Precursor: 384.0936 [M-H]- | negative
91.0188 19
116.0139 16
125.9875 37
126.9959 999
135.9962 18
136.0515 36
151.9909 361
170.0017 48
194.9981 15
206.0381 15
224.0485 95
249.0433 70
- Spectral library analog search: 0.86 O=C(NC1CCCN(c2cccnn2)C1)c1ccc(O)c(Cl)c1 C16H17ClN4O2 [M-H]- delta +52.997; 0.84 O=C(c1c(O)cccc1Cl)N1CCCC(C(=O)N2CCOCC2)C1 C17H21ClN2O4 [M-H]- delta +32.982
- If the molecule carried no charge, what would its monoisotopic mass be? 385.1005
- Formula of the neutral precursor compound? C17H18ClF2N3O3
- Assign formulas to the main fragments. 224.0485 C11H11ClNO2-, 170.0017 C7H5ClNO2-, 151.9909 C7H3ClNO-, 136.0515 C6H6N3O-
- What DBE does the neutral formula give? 9
- Structure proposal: c1cc(OC(F)F)c(C(=O)NC(c2nc(C3CC3)no2)C(C)C)cc1Cl
- Instrument: Bruker timsTOF Pro 2
- CE: 60 eV
- Collision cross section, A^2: 188.1
